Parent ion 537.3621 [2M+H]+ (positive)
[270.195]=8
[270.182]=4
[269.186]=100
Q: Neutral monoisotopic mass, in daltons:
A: 268.1787
Q: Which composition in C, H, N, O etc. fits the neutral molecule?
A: C14H24N2O3
Q: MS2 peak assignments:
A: 269.186 C14H25N2O3+
Q: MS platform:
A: Bruker timsTOF Pro 2
Q: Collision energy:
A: 20 eV
Q: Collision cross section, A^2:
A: 225.1
